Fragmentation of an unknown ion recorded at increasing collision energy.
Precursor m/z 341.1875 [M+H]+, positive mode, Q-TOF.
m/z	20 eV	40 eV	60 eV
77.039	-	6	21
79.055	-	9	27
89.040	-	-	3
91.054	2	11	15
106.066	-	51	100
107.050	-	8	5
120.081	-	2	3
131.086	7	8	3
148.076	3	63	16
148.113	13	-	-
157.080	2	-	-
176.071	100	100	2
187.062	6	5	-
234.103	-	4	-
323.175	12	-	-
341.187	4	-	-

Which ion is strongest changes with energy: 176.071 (C10H10NO2+) at the low end, 106.066 (C7H8N+) at the high end.
FRAGMENTS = 323.175 C20H23N2O2+; 176.071 C10H10NO2+; 148.113 C10H14N+; 148.076 C9H10NO+; 106.066 C7H8N+; 91.054 C7H7+; 79.055 C6H7+; 77.039 C6H5+
FORMULA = C20H24N2O3
SMILES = C(C)(NC(=O)c1cc(NC(C)=O)ccc1C)C(O)Cc1ccccc1
NAME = 5-acetamido-N-(3-hydroxy-4-phenylbutan-2-yl)-2-methylbenzamide
